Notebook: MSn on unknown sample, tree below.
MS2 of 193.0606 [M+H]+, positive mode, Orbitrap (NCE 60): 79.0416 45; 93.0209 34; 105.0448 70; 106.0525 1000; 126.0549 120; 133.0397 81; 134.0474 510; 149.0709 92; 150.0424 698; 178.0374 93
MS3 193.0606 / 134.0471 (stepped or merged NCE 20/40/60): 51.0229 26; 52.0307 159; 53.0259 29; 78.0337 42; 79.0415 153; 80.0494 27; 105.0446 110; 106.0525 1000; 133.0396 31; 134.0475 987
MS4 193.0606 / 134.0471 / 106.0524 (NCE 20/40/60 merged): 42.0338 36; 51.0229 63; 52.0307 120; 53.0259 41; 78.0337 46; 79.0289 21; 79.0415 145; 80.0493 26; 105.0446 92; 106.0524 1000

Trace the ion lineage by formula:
C9H9N2O3+, minus C2H3O2 gives C7H6N2O+, minus CO gives C6H6N2+
Best-fit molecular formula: C9H8N2O3
SMILES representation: COc1ccn2c(C(=O)O)cnc2c1
Substance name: 7-METHOXYIMIDAZO[1,2-A]PYRIDINE-3-CARBOXYLIC ACID
